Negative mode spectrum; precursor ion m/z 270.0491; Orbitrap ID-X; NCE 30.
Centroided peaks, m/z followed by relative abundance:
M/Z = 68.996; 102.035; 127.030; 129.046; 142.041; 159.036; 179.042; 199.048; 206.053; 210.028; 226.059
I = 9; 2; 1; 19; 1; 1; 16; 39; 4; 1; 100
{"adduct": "[M-H]-", "formula": "C11H8F3N3O2", "smiles": "O=C(O)CNc1nc(C(F)(F)F)nc2ccccc12"}
